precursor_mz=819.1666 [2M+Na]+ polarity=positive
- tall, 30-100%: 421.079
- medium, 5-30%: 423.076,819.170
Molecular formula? C18H15ClN6O3
Instrument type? Bruker timsTOF Pro 2
Collision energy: 20 eV
CCS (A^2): 268.2
